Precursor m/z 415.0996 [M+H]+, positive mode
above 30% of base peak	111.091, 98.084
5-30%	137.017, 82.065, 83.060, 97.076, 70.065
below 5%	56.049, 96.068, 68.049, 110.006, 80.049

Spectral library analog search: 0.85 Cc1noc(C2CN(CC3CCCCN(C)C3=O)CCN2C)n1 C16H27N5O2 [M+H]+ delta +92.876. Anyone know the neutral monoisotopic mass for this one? 414.0933. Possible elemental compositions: C18H18N6O2S2 (-2.3 ppm), C14H20F2N2O8S (+3.6 ppm), C26H14N4S (-3.8 ppm); 128 CHNOPSFCl formulas within 5 ppm. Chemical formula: C18H18N6O2S2. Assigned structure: c1cc(-c2noc(CN3CCN(Cc4nc(-c5ccsc5)no4)CC3)n2)cs1. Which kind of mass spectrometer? Orbitrap ID-X. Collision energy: NCE 60.
